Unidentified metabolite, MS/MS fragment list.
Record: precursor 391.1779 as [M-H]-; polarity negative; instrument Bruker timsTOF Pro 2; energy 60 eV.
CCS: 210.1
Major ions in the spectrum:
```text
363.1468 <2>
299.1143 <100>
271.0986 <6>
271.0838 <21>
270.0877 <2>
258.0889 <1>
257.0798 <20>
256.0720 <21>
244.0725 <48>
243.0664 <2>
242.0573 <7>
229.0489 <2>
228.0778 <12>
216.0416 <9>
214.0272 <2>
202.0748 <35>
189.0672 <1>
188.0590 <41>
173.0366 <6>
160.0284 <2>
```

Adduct [M-H]- -> M = 391.1779 + 1.0073 = 392.1852 Da
Mass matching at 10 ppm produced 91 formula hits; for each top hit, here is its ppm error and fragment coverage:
C22H24N4O3 +0.9 ppm, 100%
C15H24N10OS -0.9 ppm, 100%
C20H29N2O4P -3.4 ppm, 100%
C16H25N8O2P +3.5 ppm, 100%
C21H29ClN2O3 -3.8 ppm, 100%
Coverage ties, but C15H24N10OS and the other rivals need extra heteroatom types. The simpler C22H24N4O3 is right (+0.9 ppm; RDBE 13).
Assign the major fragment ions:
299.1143 C15H15N4O3-, loss of toluene (C7H8)
271.0838 C13H11N4O3-, loss of C9H12
256.0720 C13H10N3O3-, loss of C9H13N
244.0725 C12H10N3O3-, loss of C10H13N
188.0590 C10H8N2O2-, loss of C12H15N2O
The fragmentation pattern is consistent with CCn1c(=O)[nH]c2cc(C(=O)N3CCN(Cc4ccccc4)CC3)ccc2c1=O, formula C22H24N4O3.
